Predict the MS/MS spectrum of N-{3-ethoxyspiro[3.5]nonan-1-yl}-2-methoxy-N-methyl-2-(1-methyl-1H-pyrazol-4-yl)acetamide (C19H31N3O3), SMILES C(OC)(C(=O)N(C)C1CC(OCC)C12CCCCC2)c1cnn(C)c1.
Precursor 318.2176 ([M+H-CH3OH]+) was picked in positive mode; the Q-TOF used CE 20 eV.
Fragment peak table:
peak_list <- data.frame(mz = c(318.2180, 196.1699, 165.1278, 95.0608, 136.0874, 150.1281, 137.0950, 272.1761, 121.1016, 119.0859, 123.0558, 274.1926),
  intensity = c(100, 84, 69, 65, 50, 47, 19, 15, 13, 9, 9, 6))
